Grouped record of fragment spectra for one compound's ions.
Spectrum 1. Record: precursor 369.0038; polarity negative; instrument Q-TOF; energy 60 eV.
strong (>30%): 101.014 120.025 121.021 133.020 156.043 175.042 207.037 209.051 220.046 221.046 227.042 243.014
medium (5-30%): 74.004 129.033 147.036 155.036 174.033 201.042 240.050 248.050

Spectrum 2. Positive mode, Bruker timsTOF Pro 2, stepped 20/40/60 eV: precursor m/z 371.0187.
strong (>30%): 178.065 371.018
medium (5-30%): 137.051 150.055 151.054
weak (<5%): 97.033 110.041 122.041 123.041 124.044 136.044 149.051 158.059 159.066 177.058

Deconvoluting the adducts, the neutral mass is 370.0111 from 369.0038 as [M-H]-; 370.0114 from 371.0187 as [M+H]+.
Formula	C14H9ClF2N4O2S
Fragments	from the [M-H]- precursor, 175.042 C8H4FN4-; 155.036 C8H3N4-
Smiles	O=S(=O)(Nc1cc(-c2nc[nH]n2)ccc1F)c1c(F)cccc1Cl
